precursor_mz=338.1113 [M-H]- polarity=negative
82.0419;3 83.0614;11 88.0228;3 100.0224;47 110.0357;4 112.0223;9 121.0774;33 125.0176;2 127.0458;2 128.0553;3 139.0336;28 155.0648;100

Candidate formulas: C14H21N5OS2 (-0.5 ppm), C13H17N5O6 (+2.0 ppm), C10H21N5O6S (-7.9 ppm); 64 CHNOPSFCl formulas within 10 ppm. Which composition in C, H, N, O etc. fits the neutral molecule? C14H21N5OS2. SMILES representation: O=C(Nc1nnc(CCCC)s1)N(C)Cc1cnc(CC)s1. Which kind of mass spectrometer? Bruker timsTOF Pro 2. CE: 60 eV. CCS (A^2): 188.7.
